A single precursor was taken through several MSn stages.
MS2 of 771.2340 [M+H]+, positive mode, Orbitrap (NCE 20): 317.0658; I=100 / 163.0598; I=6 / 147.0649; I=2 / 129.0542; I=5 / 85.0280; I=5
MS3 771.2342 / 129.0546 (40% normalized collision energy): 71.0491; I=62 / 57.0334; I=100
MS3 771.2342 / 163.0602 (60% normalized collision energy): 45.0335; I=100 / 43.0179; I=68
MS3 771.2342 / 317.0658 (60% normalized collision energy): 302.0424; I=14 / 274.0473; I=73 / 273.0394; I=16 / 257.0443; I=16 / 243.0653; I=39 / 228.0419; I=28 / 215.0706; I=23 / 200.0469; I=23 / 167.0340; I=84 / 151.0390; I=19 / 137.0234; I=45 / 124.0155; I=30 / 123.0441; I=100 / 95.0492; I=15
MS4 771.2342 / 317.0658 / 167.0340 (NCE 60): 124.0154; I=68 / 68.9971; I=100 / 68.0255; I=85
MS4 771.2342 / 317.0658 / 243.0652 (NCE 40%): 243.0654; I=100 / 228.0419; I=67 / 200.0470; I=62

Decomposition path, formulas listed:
C34H43O20+, minus C28H34O17 gives C6H9O3+
C34H43O20+, minus C28H32O15 gives C6H11O5+
C34H43O20+, minus C18H30O13 gives C16H13O7+, minus C8H6O3 gives C8H7O4+
C34H43O20+, minus C18H30O13 gives C16H13O7+, minus C2H2O3 gives C14H11O4+
1. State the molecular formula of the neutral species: C34H42O20
2. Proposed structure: COc1cc(O)c2c(=O)c(OC3OC(COC4OC(C)C(O)C(OC5OC(C)C(O)C(O)C5O)C4O)C(O)C(O)C3O)c(-c3ccc(O)c(O)c3)oc2c1
3. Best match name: Xanthorhamnin
